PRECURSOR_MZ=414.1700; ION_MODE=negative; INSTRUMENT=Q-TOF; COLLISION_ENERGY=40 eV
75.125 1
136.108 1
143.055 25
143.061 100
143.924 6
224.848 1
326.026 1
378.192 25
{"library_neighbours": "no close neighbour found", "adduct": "[M+Cl]-", "candidate_formulas": "C21H25N5O2 (-0.6 ppm), C16H28F3N5S (-3.0 ppm), C24H29NOS (+9.5 ppm); 43 CHNOPSFCl formulas within 10 ppm", "formula": "C21H25N5O2", "precursor_ion": "C21H25ClN5O2-", "fragments": "378.192 C21H24N5O2-; 143.061 C9H7N2-", "groups": "amide, alcohol, benzene ring, imidazole", "smiles": "Cn1cncc1CC(=O)NC1CC(Cn2ccnc2-c2ccccc2)CC1O"}
